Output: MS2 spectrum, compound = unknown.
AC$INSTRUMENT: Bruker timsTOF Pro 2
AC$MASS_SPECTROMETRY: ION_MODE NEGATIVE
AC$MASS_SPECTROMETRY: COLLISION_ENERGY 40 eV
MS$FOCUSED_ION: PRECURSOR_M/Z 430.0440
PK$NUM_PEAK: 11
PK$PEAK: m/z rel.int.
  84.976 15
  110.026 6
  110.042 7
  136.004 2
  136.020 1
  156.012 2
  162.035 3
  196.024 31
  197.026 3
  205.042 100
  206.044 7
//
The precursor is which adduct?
[M-H]-
Chemical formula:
C20H15ClFN3O3S
Any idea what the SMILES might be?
O=C(Nc1cccc(F)c1)C1CSCN1C(=O)c1cc(-c2cccc(Cl)c2)no1
